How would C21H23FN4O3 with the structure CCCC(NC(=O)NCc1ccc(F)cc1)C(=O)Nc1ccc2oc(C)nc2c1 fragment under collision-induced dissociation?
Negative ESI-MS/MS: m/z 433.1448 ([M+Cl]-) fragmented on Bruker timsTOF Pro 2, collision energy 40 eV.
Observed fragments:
Product m/z	RelativeIntensity
147.053	0.04
147.057	0.07
206.047	0.11
206.051	0.02
246.123	1.00
249.103	0.75
249.113	0.12
Ion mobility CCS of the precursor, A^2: 206.3
